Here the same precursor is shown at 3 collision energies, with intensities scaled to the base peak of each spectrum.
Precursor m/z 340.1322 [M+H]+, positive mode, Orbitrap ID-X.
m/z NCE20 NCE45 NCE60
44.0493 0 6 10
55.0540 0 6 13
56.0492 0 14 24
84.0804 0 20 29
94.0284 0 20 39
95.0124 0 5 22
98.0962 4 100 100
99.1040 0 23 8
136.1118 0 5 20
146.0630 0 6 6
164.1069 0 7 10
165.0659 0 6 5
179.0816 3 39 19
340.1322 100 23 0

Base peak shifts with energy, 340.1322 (C15H22N3O4S+) first, then 98.0962 (C6H12N+) at the top of the ramp.
Q: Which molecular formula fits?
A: C15H21N3O4S
Q: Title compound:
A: 4-METHYL-1-({5-[5-(PROPAN-2-YL)-1,3,4-OXADIAZOL-2-YL]FURAN-2-YL}SULFONYL)PIPERIDINE
Q: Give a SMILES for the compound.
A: CC1CCN(S(=O)(=O)c2ccc(-c3nnc(C(C)C)o3)o2)CC1
